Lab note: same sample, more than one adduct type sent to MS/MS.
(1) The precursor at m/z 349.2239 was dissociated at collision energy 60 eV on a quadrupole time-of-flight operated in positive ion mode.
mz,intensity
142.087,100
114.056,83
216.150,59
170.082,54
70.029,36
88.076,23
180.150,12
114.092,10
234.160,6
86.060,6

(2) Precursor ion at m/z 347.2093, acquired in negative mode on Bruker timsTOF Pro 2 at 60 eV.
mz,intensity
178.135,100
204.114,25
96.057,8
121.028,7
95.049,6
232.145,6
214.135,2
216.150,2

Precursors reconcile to 348.2166 from 349.2239 as [M+H]+; 348.2166 from 347.2093 as [M-H]-.
1. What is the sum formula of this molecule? C18H28N4O3
2. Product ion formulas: from the [M-H]- precursor, 204.114 C11H14N3O-; 178.135 C10H16N3-; 121.028 C7H5O2-; 96.057 C4H6N3-; 95.049 C6H7O-
3. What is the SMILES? O=C(CCC(=O)N1CCOCC1)Nc1cc(CC2CCCCC2)n[nH]1
4. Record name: N-[3-(cyclohexylmethyl)-1H-pyrazol-5-yl]-4-(morpholin-4-yl)-4-oxobutanamide
